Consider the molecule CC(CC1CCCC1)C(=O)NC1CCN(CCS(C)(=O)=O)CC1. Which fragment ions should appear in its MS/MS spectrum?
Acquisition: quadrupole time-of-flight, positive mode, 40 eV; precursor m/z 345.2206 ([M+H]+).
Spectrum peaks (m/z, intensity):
(190.090, 100) "C8H16NO2S+", (69.070, 75) "C5H9+", (136.043, 68) "C4H10NO2S+", (111.117, 49) "C8H15+", (111.105, 41) "C7H13N+", (222.186, 23) "C14H24NO+", (207.117, 21), (110.097, 20) "C7H12N+", (96.081, 16) "C6H10N+", (345.221, 14) "C17H33N2O3S+", (83.073, 8) "C5H9N+", (192.086, 7), (162.059, 6) "C6H12NO2S+", (113.108, 6) "C6H13N2+", (251.211, 6) "C15H27N2O+", (188.075, 5) "C8H14NO2S+"
CCS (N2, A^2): 185.1
